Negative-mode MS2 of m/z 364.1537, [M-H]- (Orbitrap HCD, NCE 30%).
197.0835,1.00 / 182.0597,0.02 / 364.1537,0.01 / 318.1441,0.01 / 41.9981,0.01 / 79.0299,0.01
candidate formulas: C17H24ClN5O2 (-2.4 ppm), C18H19N7O2 (+2.6 ppm), C10H20F5N7O2 (+3.0 ppm), C14H24FN3O7 (+3.1 ppm); 34 CHNOPSFCl formulas within 5 ppm
formula: C18H19N7O2
precursor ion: C18H18N7O2-
fragments: 197.0835 C11H9N4-
groups: amide, methoxy, benzene ring, pyrazole
smiles: COC(C(=O)Nc1[nH]nc2c1c(-c1ccccc1)nn2C)c1cnn(C)c1
